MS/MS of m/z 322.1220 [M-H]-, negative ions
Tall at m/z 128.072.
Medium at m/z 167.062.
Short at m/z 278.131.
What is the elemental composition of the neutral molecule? C17H22ClNO3. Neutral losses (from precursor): CO2 (carbon dioxide) to 278.131. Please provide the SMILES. CC(C)C(C(=O)N1CCC(C(=O)O)CC1)c1cccc(Cl)c1. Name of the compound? 1-[2-(3-chlorophenyl)-3-methylbutanoyl]piperidine-4-carboxylic acid. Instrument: Bruker timsTOF Pro 2. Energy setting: 40 eV. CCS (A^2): 186.3.
